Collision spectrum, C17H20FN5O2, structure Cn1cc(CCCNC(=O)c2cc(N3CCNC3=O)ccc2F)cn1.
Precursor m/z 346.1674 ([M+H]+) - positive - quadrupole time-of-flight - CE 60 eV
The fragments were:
INTENSE, over 30%: 109.0452 [C7H6F+],123.0485 [C7H6FN+],179.0624 [C9H8FN2O+]. MODERATE, 5 to 30%: 83.0294,95.0608 [C5H7N2+],122.0408 [C7H5FN+],124.0200,135.0486 [C8H6FN+],136.0565 [C8H7FN+],151.0314 [C7H4FN2O+],151.0679 [C8H8FN2+],152.0496,207.0573 [C10H8FN2O2+].
CCS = 170.1
